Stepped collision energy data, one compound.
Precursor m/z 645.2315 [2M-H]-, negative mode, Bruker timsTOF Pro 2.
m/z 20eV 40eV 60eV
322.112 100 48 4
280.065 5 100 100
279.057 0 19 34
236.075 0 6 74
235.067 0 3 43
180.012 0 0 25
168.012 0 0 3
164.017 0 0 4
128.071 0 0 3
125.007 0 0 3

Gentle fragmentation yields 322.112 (C16H20NO4S-) as the main ion, while stronger fragmentation makes 280.065 (C13H14NO4S-) the main ion.
- Which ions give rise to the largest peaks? 322.112 C16H20NO4S-; 280.065 C13H14NO4S-; 236.075 C12H14NO2S-; 180.012 C8H6NO2S-
- Write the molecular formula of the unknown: C16H21NO4S
- Output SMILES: C1CN(C(=O)c2ccc(S(=O)C(C)C)cc2)CC1(C)C(=O)O
- Can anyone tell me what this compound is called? 3-methyl-1-[4-(propane-2-sulfinyl)benzoyl]pyrrolidine-3-carboxylic acid
